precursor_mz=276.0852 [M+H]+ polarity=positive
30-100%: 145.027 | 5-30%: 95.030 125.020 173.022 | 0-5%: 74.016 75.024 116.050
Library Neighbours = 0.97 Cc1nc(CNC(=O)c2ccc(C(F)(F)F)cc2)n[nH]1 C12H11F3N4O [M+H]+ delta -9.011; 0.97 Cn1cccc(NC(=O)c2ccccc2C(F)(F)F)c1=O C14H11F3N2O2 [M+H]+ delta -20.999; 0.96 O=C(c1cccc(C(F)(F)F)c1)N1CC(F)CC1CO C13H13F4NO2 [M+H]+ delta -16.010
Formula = C12H12F3NO3
Name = 3-{N-methyl-1-[2-(trifluoromethyl)phenyl]formamido}propanoic acid
Smiles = CN(CCC(=O)O)C(=O)c1ccccc1C(F)(F)F
Instrument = Bruker timsTOF Pro 2
Collision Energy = 60 eV
Ccs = 150.3
